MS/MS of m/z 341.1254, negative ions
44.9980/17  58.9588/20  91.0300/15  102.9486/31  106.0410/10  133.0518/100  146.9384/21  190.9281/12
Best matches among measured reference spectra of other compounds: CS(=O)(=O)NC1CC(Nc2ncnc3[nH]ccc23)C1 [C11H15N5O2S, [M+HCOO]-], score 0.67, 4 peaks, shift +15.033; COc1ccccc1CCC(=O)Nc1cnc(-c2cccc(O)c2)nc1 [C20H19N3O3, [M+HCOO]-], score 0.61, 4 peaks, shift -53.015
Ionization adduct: [M-H]-
Neutral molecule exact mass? 342.1328
Which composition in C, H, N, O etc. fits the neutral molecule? C17H18N4O4
What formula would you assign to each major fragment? 133.0518 C6H5N4-
Double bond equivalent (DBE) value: 11
What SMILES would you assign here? c1nc(N)c2ccn(C3OC(C(O)c4ccccc4)C(O)C3O)c2n1
MS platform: Orbitrap ID-X, MSn scans merged into one pseudo-MS2
Energy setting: stepped or merged NCE 20/30/40/60
